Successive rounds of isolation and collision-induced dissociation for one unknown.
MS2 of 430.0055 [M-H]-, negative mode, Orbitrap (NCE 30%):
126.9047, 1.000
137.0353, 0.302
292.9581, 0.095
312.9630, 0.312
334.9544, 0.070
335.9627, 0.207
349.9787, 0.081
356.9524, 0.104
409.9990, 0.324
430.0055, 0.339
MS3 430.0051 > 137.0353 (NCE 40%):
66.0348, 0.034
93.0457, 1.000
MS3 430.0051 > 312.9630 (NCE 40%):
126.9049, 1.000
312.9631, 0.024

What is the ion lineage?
C15H14FIN3O3- -(C4H7NO3)-> C11H7FIN2-
1. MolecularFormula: C15H15FIN3O3
2. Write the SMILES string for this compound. O=C(NCC(O)CO)c1ccncc1Nc1ccc(I)cc1F
3. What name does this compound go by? Pimasertib
